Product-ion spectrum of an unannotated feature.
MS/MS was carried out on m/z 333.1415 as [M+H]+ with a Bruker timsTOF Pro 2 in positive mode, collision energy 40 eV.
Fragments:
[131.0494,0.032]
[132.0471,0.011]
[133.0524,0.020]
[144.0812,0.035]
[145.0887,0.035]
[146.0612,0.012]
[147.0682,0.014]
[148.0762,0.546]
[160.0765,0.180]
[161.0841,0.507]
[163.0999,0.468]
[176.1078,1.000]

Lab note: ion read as [M+H]+, so M = 333.1415 - 1.0073 = 332.1342 Da.
Taking C18H18F2N2O2 from the 62 candidates at 10 ppm (+1.8 ppm error, RDBE 10).
Major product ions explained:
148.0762 C9H10NO+, loss of C9H9F2NO
145.0887 C10H11N+, loss of C8H8F2NO2
144.0812 C10H10N+, loss of C8H9F2NO2
131.0494 C9H7O+, loss of C9H12F2N2O
These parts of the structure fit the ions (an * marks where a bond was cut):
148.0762 *Oc1cccc2c1N(*)CCC2
145.0887 *CN1CCCc2cccc(*)c21
144.0812 *CN1CCCc2cccc(*)c21
131.0494 *CCc1cccc(OC)c1*
These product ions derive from COc1cccc2c1N(CC(=O)Nc1cc(F)cc(F)c1)CCC2, molecular formula C18H18F2N2O2.
